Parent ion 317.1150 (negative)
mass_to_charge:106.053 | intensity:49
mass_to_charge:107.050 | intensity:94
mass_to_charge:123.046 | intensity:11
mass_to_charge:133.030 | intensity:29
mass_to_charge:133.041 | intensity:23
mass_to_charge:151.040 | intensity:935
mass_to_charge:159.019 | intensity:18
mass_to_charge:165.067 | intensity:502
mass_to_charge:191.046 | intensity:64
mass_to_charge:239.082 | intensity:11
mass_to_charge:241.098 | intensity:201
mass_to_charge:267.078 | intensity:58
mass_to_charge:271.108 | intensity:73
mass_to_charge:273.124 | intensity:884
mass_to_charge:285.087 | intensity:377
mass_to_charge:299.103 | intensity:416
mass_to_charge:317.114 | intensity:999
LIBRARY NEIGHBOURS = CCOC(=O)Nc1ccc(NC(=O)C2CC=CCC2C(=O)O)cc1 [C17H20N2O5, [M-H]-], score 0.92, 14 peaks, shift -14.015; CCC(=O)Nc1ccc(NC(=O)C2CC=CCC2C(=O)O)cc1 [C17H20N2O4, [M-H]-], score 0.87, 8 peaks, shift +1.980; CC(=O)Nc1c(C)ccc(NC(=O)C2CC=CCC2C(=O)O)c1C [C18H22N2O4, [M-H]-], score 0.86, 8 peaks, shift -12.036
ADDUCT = [M-H]-
FORMULA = C16H18N2O5
FRAGMENTS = 299.103 C16H15N2O4-, 285.087 C15H13N2O4-, 273.124 C15H17N2O3-, 271.108 C15H15N2O3-, 241.098 C14H13N2O2-, 165.067 C8H9N2O2-, 151.040 C8H7O3-, 107.050 C7H7O-
NAME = 6-({4-[(methoxycarbonyl)amino]phenyl}carbamoyl)cyclohex-3-ene-1-carboxylic acid
SMILES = COC(=O)Nc1ccc(NC(=O)C2CC=CCC2C(=O)O)cc1
INSTRUMENT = Bruker timsTOF Pro 2
COLLISION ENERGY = 20 eV
CCS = 181.8
